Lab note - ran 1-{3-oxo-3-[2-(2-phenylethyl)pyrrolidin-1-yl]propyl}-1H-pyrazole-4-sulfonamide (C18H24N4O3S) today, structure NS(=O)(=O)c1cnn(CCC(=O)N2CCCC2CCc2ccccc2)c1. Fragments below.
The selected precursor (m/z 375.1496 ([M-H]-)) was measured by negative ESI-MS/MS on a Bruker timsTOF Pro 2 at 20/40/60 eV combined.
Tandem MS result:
146.0032	100
375.1501	98
77.9661	58
118.9926	11
200.0143	6
67.0307	3
